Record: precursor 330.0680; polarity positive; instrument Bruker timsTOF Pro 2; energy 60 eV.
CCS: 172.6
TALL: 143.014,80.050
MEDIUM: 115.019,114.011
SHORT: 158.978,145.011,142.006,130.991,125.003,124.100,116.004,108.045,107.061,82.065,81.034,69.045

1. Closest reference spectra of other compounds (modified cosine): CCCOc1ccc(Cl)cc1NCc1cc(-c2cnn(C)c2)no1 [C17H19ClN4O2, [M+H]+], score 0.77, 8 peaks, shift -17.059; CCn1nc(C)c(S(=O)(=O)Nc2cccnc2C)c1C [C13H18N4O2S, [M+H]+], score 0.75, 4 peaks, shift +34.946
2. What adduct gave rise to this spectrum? [M+H]+
3. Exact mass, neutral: 329.0601
4. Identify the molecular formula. C13H16ClN3O3S
5. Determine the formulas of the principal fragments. 114.011 C5H5ClN+, 80.050 C5H6N+
6. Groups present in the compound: phenol; aniline nitrogen; sulfonamide; benzene ring; imidazole; aryl chloride
7. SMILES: C(C)(C)Cn1cnc(S(=O)(=O)Nc2cc(O)ccc2Cl)c1
8. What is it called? N-(2-chloro-5-hydroxyphenyl)-1-(2-methylpropyl)-1H-imidazole-4-sulfonamide
